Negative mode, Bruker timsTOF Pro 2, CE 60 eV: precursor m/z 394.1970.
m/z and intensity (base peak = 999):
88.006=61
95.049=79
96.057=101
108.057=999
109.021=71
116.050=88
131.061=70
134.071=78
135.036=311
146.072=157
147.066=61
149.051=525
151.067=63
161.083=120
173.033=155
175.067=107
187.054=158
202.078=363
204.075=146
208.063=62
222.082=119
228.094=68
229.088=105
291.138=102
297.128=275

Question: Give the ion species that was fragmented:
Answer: [M-H]-
Question: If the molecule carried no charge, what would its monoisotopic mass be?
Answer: 395.2045
Question: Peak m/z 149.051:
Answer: C8H6FN2-
Question: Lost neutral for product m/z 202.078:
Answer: C7H14F2N4
Question: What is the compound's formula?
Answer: C18H24F3N7
Question: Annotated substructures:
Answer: tertiary amine; aniline nitrogen; pyrrolidine; trifluoromethyl
Question: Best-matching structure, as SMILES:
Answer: Cc1nnc(C2CN(C)CC23CN(c2nnc(C(C)C)cc2C(F)(F)F)C3)[nH]1
